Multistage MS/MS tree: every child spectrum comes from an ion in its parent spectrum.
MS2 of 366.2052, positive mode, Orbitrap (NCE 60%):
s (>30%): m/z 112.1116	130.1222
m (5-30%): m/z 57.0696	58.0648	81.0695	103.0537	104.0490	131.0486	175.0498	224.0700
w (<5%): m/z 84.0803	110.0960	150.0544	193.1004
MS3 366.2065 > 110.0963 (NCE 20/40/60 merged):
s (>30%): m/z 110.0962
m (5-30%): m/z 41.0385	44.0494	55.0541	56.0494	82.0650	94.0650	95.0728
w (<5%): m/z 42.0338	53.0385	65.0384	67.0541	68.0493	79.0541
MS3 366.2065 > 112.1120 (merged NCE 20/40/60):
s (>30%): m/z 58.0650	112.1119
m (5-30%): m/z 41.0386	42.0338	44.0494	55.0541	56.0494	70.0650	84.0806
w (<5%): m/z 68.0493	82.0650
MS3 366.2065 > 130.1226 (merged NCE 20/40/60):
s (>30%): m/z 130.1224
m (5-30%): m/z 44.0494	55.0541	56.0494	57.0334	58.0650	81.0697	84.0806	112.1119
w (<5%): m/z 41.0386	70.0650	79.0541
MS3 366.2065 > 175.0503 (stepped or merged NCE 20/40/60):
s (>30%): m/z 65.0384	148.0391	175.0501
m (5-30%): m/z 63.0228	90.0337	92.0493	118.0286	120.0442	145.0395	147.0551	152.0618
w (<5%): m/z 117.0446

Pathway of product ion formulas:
C23H28NO3+ -(C16H16O3)-> C7H12N+
C23H28NO3+ -(C16H14O3)-> C7H14N+
C23H28NO3+ -(C16H12O2)-> C7H16NO+
{"adduct": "[M+H]+", "formula": "C23H27NO3", "smiles": "CN1CCCCC1COC(=O)C1(O)c2ccccc2CCc2ccccc21"}
